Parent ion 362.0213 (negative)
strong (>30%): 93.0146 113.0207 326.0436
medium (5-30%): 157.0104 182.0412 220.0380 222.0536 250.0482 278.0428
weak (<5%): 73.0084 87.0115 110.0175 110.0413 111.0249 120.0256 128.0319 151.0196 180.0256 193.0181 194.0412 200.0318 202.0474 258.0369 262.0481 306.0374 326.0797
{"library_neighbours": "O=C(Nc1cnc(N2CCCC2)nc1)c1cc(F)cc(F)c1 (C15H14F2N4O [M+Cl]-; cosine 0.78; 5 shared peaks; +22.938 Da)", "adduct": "[M+Cl]-", "formula": "C15H9F4NO3", "fragments": "326.0436 C15H8F4NO3-; 113.0207 C6H3F2-; 93.0146 C6H2F-", "smiles": "O=C(COC(=O)c1ccc(F)cc1F)Nc1cc(F)cc(F)c1", "instrument": "Orbitrap ID-X, MSn scans merged into one pseudo-MS2", "collision_energy": "merged NCE 15/20/40/60"}
